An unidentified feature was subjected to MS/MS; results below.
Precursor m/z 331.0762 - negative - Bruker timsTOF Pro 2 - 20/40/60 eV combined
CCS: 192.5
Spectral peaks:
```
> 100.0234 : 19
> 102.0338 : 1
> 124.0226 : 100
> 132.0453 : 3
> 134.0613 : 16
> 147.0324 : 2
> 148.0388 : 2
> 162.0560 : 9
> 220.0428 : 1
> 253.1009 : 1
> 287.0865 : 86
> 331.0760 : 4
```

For [M-H]- the neutral molecule weighs 331.0762 + 1.0073 = 332.0835.
Within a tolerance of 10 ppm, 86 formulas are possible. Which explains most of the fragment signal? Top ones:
C9H16N8O2S2 -0.9 ppm, 100%
C16H16N2O4S +1.2 ppm, 98%
C13H17FN2O5S -2.2 ppm, 100%
C11H17ClN6O2S +3.8 ppm, 100%
Coverage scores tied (C16H16N2O4S, C9H16N8O2S2); formula set to C16H16N2O4S (+1.2 ppm, RDBE 10).
Fragment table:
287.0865 C15H15N2O2S-, loss of carbon dioxide (CO2)
162.0560 C9H8NO2-, loss of C7H7NO2S
134.0613 C8H8NO-, loss of C8H7NO3S
132.0453 C8H6NO-, loss of C8H9NO3S
124.0226 C6H6NS-, loss of C10H9NO4
Conclusion: 4-{[(2-cyclopropyl-1,3-thiazol-4-yl)formamido]methyl}-2-methoxybenzoic acid, C16H16N2O4S, COc1cc(CNC(=O)c2csc(C3CC3)n2)ccc1C(=O)O.
